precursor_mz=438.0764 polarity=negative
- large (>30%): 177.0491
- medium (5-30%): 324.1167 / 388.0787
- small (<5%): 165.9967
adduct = [M-H]-
formula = C19H19F2N3O3S2
smiles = Cc1nn(CCNC(=O)c2ccccc2S(=O)(=O)C(F)F)c(C)c1-c1ccsc1
instrument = Orbitrap ID-X, MSn scans merged into one pseudo-MS2
collision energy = NCE 15/20/40/60 merged
